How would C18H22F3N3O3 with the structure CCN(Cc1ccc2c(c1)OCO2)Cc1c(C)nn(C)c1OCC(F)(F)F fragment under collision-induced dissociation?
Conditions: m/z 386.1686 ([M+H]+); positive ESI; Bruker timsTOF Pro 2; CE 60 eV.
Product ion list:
high, above 30% of base peak: m/z 95.0610; 123.0557 [C6H7N2O+]; 124.0634 [C6H8N2O+]
mid, 5-30%: m/z 96.0450; 207.0743 [C8H10F3N2O+]
low, below 5%: m/z 81.0454; 135.0446 [C8H7O2+]
